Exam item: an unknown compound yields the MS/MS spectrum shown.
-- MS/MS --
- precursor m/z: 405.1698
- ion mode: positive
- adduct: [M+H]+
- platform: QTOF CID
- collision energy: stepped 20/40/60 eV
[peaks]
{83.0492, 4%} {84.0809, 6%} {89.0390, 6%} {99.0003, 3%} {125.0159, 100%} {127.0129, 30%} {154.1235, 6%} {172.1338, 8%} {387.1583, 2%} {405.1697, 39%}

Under [M+H]+, neutral M equals 405.1698 - 1.0073 = 404.1625 Da.
142 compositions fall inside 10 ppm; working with C20H25ClN4O3 (+2.5 ppm; RDBE 10).
Here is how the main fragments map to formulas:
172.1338 C9H18NO2+, loss of C11H8ClN3O
154.1235 C9H16NO+, loss of C11H10ClN3O2
125.0159 C7H6Cl+, loss of C13H20N4O3; chlorobenzyl
89.0390 C7H5+, loss of C13H21ClN4O3
84.0809 C5H10N+, loss of C15H16ClN3O3
83.0492 C5H7O+, loss of C15H19ClN4O2
Substructures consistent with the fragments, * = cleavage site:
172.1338 *N1CC(C)(C)OC2(CCOC2)C1
125.0159 *Cc1ccc(Cl)cc1
89.0390 *Cc1ccc(*)cc1
83.0492 *CC1(*)CCOC1
Best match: N-{1-[(4-chlorophenyl)methyl]-1H-pyrazol-4-yl}-7,7-dimethyl-2,6-dioxa-9-azaspiro[4.5]decane-9-carboxamide (C20H25ClN4O3), SMILES CC1(C)CN(C(=O)Nc2cnn(Cc3ccc(Cl)cc3)c2)CC2(CCOC2)O1
